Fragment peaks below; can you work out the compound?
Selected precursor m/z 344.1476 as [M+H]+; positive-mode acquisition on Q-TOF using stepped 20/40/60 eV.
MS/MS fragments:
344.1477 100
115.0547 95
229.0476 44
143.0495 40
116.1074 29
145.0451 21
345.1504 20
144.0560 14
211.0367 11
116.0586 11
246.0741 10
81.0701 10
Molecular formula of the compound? C17H20F3NO3
Structure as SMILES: O=C(NCC1CCCCO1)C1CC1c1ccccc1OC(F)(F)F
